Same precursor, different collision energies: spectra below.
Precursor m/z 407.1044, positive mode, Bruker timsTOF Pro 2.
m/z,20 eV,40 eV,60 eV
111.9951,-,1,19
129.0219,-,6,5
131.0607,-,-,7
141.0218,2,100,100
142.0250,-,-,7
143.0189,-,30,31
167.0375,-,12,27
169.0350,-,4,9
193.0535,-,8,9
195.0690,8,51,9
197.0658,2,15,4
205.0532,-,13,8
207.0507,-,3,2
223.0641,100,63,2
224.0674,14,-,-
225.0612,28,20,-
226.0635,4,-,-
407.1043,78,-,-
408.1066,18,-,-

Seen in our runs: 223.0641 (C11H12ClN2O+) tops the low-energy scan, 141.0218 (C6H6ClN2+) tops the high-energy scan.
1. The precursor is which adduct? [M+H]+
2. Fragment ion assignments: 223.0641 C11H12ClN2O+; 205.0532 C11H10ClN2+; 195.0690 C10H12ClN2+; 167.0375 C8H8ClN2+; 141.0218 C6H6ClN2+; 111.9951 C5H3ClN+
3. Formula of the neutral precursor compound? C19H20Cl2N4O2
4. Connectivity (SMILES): CC(=O)Nc1cc(NC(=O)C2CCN(c3ccc(Cl)cn3)CC2)ccc1Cl
5. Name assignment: N-(4-chloro-3-acetamidophenyl)-1-(5-chloropyridin-2-yl)piperidine-4-carboxamide
